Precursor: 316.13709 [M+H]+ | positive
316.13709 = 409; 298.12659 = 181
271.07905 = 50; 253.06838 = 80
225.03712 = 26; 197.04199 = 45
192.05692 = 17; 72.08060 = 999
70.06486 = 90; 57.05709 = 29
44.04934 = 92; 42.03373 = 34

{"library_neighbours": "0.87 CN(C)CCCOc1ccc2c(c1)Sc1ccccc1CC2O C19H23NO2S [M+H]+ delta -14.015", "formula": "C18H21NO2S", "groups": "alcohol, tertiary amine, benzene ring", "smiles": "CN(C)CCOc1cccc2c1Sc1ccccc1CC2O", "instrument": "Orbitrap ID-X, MSn scans merged into one pseudo-MS2", "collision_energy": "NCE 20/30/40/60 merged"}
